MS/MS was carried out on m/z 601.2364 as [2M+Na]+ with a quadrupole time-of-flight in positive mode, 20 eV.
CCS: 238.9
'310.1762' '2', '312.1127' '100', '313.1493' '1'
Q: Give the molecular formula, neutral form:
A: C15H16FN3O2
